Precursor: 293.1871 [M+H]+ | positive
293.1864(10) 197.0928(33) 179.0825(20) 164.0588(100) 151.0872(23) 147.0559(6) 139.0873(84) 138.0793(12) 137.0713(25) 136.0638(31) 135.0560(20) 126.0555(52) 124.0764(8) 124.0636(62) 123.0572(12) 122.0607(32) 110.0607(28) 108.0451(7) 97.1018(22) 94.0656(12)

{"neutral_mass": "292.1787", "formula": "C16H24N2O3", "precursor_ion": "C16H25N2O3+", "smiles": "COc1ccc(N(C)C(=O)COC2CCC(C)CC2)cn1", "instrument": "Bruker timsTOF Pro 2", "collision_energy": "40 eV"}
